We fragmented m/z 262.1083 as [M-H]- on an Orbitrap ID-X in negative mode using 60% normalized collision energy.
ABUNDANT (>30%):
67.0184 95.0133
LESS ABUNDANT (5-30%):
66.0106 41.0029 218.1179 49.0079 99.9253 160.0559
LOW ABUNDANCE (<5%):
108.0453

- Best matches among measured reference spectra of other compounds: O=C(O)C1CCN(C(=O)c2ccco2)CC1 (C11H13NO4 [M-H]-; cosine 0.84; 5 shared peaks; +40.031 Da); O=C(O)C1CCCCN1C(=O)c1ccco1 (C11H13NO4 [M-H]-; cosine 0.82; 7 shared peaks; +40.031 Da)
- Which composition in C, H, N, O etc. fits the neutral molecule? C14H17NO4
- Ion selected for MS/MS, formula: C14H16NO4-
- What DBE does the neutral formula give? 7
- Compound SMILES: O=C(O)C1CC2CCCCC2N1C(=O)c1ccco1
